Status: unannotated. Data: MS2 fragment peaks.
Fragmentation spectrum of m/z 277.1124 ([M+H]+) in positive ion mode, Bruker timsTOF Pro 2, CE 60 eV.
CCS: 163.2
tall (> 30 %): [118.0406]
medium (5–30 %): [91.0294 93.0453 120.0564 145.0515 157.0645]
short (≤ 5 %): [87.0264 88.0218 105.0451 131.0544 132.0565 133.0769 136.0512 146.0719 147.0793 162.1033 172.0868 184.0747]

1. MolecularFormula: C13H16N4OS
2. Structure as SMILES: c1cnc(C(=O)N2CCSC(C)(C)C2)c2nccn12
